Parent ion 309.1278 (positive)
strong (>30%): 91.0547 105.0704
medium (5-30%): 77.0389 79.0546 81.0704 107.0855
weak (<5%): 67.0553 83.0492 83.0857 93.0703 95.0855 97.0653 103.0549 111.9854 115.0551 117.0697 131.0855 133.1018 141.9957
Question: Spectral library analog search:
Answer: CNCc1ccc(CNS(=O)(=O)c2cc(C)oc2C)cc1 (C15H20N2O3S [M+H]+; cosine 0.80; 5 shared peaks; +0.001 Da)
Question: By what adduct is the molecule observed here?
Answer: [M+H]+
Question: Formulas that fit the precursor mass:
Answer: C11H19F2N4O2P (-2.7 ppm), C12H19ClF2N4O (-3.3 ppm), C15H20N2O3S (+3.4 ppm), C7H16F4N6O3 (-4.8 ppm); 43 CHNOPSFCl formulas within 10 ppm
Question: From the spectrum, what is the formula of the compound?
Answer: C15H20N2O3S
Question: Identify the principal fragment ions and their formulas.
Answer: 105.0704 C8H9+; 91.0547 C7H7+; 81.0704 C6H9+; 79.0546 C6H7+; 77.0389 C6H5+
Question: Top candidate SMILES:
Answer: C(NC(=O)C1CC1C1CCCCC1)c1nc(C(=O)O)cs1
Question: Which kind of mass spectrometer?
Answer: Bruker timsTOF Pro 2
Question: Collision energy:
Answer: 60 eV
Question: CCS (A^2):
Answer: 177.9
